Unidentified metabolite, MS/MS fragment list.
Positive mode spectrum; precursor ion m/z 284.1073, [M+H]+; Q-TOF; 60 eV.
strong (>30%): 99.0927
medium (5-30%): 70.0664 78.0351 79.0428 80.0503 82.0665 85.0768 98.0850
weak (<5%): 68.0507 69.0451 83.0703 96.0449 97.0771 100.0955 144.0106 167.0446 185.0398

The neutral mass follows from [M+H]+ as 284.1073 - 1.0073 = 283.1000 Da.
Formula: C12H17N3O3S, +3.4 ppm, RDBE 6 (one of 30 candidates at 10 ppm).
The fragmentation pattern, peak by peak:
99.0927 C5H11N2+, loss of C7H7NO3S
98.0850 C5H10N2+, loss of C7H8NO3S
82.0665 C5H8N+, loss of C7H10N2O3S
79.0428 C5H5N+, loss of C7H13N2O3S
78.0351 C5H4N+, loss of C7H14N2O3S
Spectrum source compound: CC(=O)N1CCCN(S(=O)(=O)c2cccnc2)CC1, C12H17N3O3S.
